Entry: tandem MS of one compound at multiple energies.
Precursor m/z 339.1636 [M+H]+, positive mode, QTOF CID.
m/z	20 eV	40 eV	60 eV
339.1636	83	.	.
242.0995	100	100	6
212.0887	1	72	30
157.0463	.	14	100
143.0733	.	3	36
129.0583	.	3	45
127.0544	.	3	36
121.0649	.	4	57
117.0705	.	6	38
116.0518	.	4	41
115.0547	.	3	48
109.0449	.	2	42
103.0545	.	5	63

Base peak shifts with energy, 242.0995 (C12H14F2NO2+) first, then 157.0463 (C8H7F2O+) at the top of the ramp.
Fragments	242.0995 C12H14F2NO2+, 212.0887 C11H12F2NO+, 157.0463 C8H7F2O+, 127.0544 C10H7+, 121.0649 C8H9O+, 115.0547 C9H7+, 109.0449 C7H6F+, 103.0545 C8H7+
Formula	C16H20F2N4O2
Smiles	Cc1nnc(CN2CCOC(c3cccc(OC(F)F)c3)C2)n1C
